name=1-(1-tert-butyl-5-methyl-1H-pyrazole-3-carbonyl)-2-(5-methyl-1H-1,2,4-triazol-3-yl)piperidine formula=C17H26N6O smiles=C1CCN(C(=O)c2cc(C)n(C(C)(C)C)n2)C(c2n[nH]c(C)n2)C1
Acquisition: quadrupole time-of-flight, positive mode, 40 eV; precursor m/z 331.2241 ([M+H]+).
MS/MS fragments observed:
tall [above 30% of base peak]: m/z 167.1299 / 150.1033 / 109.0404
medium [5-30%]: m/z 275.1622 / 192.1146 / 178.0982 / 138.1035 / 84.0820 / 84.0568
short [below 5%]: m/z 257.1520 / 122.0724 / 98.0723
CCS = 183.6
